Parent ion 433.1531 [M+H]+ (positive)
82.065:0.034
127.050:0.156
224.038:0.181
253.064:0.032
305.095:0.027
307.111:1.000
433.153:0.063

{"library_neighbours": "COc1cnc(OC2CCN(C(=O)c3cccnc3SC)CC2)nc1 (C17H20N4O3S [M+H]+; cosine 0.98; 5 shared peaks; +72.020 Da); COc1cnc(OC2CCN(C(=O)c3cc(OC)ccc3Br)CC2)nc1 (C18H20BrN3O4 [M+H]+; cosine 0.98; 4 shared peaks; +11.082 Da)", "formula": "C20H24N4O5S", "fragments": "307.111 C15H19N2O3S+, 253.064 C11H13N2O3S+, 224.038 C10H10NO3S+, 127.050 C5H7N2O2+, 82.065 C5H8N+", "rdbe": "11", "groups": "amide, methoxy, sulfonamide, benzene ring, piperidine, pyrimidine", "smiles": "COc1cnc(OC2CCN(S(=O)(=O)c3ccc4c(c3)CCN4C(C)=O)CC2)nc1", "name": "1-[5-({4-[(5-methoxypyrimidin-2-yl)oxy]piperidin-1-yl}sulfonyl)-2,3-dihydro-1H-indol-1-yl]ethan-1-one", "instrument": "Orbitrap ID-X", "collision_energy": "NCE 15%"}
